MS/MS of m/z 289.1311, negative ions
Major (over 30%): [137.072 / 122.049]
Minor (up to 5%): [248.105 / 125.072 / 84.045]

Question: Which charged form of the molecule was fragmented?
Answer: [M-H]-
Question: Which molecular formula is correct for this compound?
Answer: C14H18N4O3
Question: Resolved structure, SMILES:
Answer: CCc1onc(C)c1NC(=O)Nc1cc(C)cnc1OC
Question: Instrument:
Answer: Bruker timsTOF Pro 2
Question: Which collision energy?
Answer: 20/40/60 eV combined
Question: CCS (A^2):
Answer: 175.3
